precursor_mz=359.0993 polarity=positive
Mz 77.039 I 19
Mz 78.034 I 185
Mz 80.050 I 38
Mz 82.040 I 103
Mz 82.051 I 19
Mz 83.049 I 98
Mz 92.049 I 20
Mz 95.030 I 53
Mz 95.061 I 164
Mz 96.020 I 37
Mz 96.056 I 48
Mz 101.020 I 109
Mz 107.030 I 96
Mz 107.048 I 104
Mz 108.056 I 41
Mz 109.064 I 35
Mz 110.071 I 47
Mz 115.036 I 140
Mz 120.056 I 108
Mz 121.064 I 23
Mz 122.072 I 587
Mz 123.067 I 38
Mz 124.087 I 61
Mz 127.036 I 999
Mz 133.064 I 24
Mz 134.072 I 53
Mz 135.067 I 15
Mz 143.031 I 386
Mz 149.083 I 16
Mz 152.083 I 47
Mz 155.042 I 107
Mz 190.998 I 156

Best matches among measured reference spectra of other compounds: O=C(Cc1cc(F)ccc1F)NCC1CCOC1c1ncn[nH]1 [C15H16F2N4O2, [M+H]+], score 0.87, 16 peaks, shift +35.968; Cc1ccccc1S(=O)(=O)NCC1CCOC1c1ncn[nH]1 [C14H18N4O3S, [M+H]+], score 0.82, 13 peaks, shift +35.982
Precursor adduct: [M+H]+
Monoisotopic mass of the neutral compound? 358.0911
Formula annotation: C14H16F2N4O3S
SMILES: Cc1cc(S(=O)(=O)NCC2CCOC2c2ncn[nH]2)c(F)cc1F
Compound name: 2,4-difluoro-5-methyl-N-{[(2S,3S)-2-(1H-1,2,4-triazol-5-yl)oxolan-3-yl]methyl}benzene-1-sulfonamide
Instrument: Bruker timsTOF Pro 2
Energy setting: 60 eV
CCS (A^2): 176.9
